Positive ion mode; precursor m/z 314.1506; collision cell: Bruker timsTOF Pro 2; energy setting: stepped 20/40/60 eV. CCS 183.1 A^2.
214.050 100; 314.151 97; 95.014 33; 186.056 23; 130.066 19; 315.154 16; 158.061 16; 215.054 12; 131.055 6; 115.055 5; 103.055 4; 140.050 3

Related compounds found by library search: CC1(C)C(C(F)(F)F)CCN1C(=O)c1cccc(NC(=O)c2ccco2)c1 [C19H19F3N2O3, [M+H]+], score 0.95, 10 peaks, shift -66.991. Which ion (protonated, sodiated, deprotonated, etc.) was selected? [M+H]+. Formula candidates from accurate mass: C17H19N3O3 (+2.2 ppm), C17H22ClF2N (+7.8 ppm), C11H24ClN3O5 (+9.2 ppm); 35 CHNOPSFCl formulas within 10 ppm. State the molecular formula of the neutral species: C17H19N3O3. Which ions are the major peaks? 214.050 C12H8NO3+; 186.056 C11H8NO2+; 158.061 C10H8NO+; 130.066 C9H8N+; 95.014 C5H3O2+. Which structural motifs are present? amide, secondary amine, benzene ring, pyrrolidine, furan. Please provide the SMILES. CN(C(=O)c1cccc(NC(=O)c2ccco2)c1)C1CCNC1.
